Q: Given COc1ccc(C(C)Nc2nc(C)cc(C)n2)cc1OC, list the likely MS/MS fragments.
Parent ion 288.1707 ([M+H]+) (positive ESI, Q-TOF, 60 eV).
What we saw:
high (30-100%):
77.0389; 79.0543; 91.0544; 103.0545; 105.0699; 107.0493; 107.0606; 119.0493; 121.0650; 124.0873; 134.0729; 135.0444; 150.0677
mid (5-30%):
80.0522; 82.0654; 90.0467; 93.0702; 118.0416; 133.0653; 149.0599
